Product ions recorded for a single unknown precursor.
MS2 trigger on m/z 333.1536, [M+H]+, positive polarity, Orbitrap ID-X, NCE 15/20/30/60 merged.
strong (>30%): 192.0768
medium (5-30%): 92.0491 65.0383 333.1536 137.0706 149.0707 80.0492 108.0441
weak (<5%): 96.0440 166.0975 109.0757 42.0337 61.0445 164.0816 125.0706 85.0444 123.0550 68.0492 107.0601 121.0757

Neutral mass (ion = [M+H]+): 333.1536 - 1.0073 = 332.1463 Da.
Of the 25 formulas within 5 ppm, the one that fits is C14H19F3N4O2 (+0.9 ppm, RDBE 6).
Proposed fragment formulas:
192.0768 C9H10N3O2+, loss of C5H10F3N
166.0975 C8H12N3O+, loss of C6H8F3NO
149.0707 C8H9N2O+, loss of C6H11F3N2O
137.0706 C7H9N2O+, loss of C7H11F3N2O
109.0757 C6H9N2+, loss of C8H11F3N2O2
108.0441 C6H6NO+, loss of C8H14F3N3O
96.0440 C5H6NO+, loss of C9H14F3N3O
80.0492 C5H6N+, loss of C9H14F3N3O2
Proposed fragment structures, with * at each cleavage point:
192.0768 *C(=O)N1CCc2c(ncn(C)c2=O)C1
166.0975 *N1CCc2c(ncn(C)c2=O)C1
149.0707 *CCc1c(C*)ncn(C)c1=O
96.0440 *C(=O)NC(*)C(C)C
Formula C14H19F3N4O2 - structure CC(C)C(NC(=O)N1CCc2c(ncn(C)c2=O)C1)C(F)(F)F.
